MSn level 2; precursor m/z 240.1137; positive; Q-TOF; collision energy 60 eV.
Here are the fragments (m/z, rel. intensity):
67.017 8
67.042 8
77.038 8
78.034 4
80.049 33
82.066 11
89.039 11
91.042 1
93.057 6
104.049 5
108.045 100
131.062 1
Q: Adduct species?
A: [M+H]+
Q: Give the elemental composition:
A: C14H13N3O
Q: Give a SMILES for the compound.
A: Cc1[nH]ccc1C(=O)Nc1ccc(CC#N)cc1
Q: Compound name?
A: N-[4-(cyanomethyl)phenyl]-2-methyl-1H-pyrrole-3-carboxamide
